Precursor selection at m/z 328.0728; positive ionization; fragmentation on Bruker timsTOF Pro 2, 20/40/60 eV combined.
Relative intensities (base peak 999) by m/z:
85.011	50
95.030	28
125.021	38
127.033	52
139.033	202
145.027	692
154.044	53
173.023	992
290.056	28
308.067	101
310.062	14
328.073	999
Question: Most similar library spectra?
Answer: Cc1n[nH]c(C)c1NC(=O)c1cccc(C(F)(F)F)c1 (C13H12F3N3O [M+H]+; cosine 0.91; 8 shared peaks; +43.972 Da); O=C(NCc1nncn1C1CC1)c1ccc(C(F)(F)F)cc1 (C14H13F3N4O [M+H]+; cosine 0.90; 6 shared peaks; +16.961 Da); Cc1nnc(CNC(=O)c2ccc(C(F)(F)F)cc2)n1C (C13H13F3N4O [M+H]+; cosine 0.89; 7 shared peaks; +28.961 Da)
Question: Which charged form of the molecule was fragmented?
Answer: [M+H]+
Question: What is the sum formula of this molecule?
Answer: C14H12F3N3OS
Question: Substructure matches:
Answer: amide; benzene ring; aryl fluoride
Question: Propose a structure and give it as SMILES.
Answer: O=C(NCc1nnc(C2CC2)s1)c1ccc(C(F)F)c(F)c1
Question: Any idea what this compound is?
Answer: N-[(5-cyclopropyl-1,3,4-thiadiazol-2-yl)methyl]-4-(difluoromethyl)-3-fluorobenzamide
